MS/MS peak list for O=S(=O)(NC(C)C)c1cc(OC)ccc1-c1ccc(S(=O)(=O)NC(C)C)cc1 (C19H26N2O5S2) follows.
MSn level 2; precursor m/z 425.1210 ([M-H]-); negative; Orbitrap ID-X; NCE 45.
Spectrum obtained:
56.0498 (13), 63.9617 (100), 64.9695 (23), 120.0115 (10), 122.0272 (36), 230.0393 (26), 273.0813 (10), 274.0895 (7), 286.0776 (5), 287.0850 (5), 288.0680 (5), 289.0765 (19), 292.0641 (8), 303.0929 (5), 305.0717 (5), 331.1110 (84), 395.0732 (12), 425.1204 (5)
